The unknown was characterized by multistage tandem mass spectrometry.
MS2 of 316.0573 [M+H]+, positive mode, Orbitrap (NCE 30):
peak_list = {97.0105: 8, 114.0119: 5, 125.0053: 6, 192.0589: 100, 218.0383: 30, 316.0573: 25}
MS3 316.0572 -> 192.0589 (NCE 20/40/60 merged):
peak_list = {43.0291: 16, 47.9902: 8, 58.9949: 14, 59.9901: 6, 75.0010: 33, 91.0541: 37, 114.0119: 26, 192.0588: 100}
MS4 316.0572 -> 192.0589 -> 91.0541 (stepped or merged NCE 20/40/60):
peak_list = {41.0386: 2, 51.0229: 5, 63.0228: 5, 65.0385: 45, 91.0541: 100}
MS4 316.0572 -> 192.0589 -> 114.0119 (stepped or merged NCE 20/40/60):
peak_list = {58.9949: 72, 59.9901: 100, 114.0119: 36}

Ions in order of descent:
C15H14N3OS2+ -(C6H4OS)-> C9H10N3S+ -(C2H3N3S)-> C7H7+
C15H14N3OS2+ -(C6H4OS)-> C9H10N3S+ -(C6H6)-> C3H4N3S+
{"formula": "C15H13N3OS2", "smiles": "O=C(Cc1cccs1)Nc1nnc(Cc2ccccc2)s1"}
